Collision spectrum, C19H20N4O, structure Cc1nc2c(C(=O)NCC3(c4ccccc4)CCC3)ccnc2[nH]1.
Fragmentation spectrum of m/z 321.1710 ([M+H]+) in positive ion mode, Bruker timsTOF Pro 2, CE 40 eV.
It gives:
[67.054,26] C5H7+,[91.054,999] C7H7+,[105.045,26],[115.054,33] C9H7+,[117.070,107] C9H9+,[132.056,440] C7H6N3+,[145.101,33] C11H13+,[159.067,144] C8H7N4+,[160.051,919] C8H6N3O+,[177.077,71] C8H9N4O+,[275.129,169] C17H15N4+,[293.140,133] C17H17N4O+,[321.170,22] C19H21N4O+
